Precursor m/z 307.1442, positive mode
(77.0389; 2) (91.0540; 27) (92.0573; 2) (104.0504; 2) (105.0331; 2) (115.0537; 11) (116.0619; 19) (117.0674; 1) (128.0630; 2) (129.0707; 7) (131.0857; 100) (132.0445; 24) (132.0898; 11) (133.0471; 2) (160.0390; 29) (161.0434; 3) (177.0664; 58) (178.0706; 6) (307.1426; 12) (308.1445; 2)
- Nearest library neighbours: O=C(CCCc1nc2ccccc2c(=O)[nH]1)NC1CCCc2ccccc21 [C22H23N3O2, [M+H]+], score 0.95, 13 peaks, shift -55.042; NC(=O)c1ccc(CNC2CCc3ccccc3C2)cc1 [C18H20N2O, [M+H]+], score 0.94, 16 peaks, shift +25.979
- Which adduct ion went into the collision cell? [M+H]+
- Monoisotopic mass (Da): 306.1368
- Which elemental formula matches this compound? C19H18N2O2
- Which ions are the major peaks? 177.0664 C9H9N2O2+, 160.0390 C9H6NO2+, 132.0445 C8H6NO+, 131.0857 C10H11+, 129.0707 C10H9+, 116.0619 C9H8+, 115.0537 C9H7+, 91.0540 C7H7+
- What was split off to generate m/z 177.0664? C10H10
- functional_groups: amide; lactam; benzene ring
- Assigned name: N-(5-methyl-2,3-dihydro-1H-inden-1-yl)-1-oxo-2,3-dihydro-1H-isoindole-4-carboxamide
- Deduced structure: Cc1ccc2c(c1)CCC2NC(=O)c1cccc2c1CNC2=O
- Instrument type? Bruker timsTOF Pro 2
- Energy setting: 20/40/60 eV combined
- CCS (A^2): 184.8
